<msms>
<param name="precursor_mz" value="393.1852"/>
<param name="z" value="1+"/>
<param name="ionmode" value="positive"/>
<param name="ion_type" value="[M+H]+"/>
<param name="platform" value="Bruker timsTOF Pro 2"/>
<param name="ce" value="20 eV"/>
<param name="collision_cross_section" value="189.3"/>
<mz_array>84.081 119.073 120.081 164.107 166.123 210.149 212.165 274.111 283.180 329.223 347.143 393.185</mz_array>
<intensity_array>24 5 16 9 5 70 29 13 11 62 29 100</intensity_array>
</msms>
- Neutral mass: 392.1770
- Neutral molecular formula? C20H28N2O4S
- Number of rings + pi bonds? 8
- Predicted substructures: amide; aniline nitrogen; sulfonamide; benzene ring; piperidine
- Any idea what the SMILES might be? CCOC1CC(C(=O)N2CCCC(S(=O)(=O)N3CCc4ccccc43)C2)C1
- Compound: 1-{[1-(3-ethoxycyclobutanecarbonyl)piperidin-3-yl]sulfonyl}-2,3-dihydro-1H-indole
